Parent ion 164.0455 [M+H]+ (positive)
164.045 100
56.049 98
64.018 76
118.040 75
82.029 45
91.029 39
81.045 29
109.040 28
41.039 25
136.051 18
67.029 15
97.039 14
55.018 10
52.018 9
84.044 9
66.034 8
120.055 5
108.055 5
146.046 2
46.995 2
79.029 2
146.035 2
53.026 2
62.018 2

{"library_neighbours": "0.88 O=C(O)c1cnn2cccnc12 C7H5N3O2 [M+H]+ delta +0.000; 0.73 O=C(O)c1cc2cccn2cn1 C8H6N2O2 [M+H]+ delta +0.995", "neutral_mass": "163.0382", "candidate_formulas": "C7H5N3O2 (+0.3 ppm)", "formula": "C7H5N3O2", "precursor_ion": "C7H6N3O2+", "rdbe": "7", "smiles": "O=C(O)c1cn2cccnc2n1", "instrument": "Orbitrap ID-X", "collision_energy": "NCE 60"}
